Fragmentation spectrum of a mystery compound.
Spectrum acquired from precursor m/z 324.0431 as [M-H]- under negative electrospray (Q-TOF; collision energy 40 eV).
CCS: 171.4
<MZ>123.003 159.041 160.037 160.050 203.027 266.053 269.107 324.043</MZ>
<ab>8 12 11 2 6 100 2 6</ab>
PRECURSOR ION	C14H9F3N3OS-
FORMULA	C14H10F3N3OS
RDBE	10
GROUPS	aniline nitrogen, benzene ring, thiazole, pyrimidine, trifluoromethyl
SMILES	O=c1cc(CNc2ccc(C(F)(F)F)cc2)nc2sccn12
